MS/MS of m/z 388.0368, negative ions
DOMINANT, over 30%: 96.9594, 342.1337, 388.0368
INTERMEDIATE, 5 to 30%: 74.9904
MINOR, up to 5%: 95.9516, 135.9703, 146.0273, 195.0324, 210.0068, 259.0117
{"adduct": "[M-H]-", "candidate_formulas": "C17H21Cl2NOS2 (-0.2 ppm), C17H12ClF4NO3 (-0.3 ppm), C14H9FN7O4P (+0.8 ppm), C11H19NO10S2 (-2.5 ppm), C13H22ClFNO3PS2 (-2.7 ppm); 103 CHNOPSFCl formulas within 5 ppm", "formula": "C11H19NO10S2", "diagnostic_ions": "96.9594 = hydrogen sulfate", "class": "Organic oxygen compounds / Organooxygen compounds", "groups": "alcohol; thioether", "smiles": "C=CC(O)CC(=NOS(=O)(=O)O)SC1OC(CO)C(O)C(O)C1O", "name": "Progoitrin", "main_family": "Brassicaceae", "instrument": "Orbitrap ID-X", "collision_energy": "20% (normalized)"}
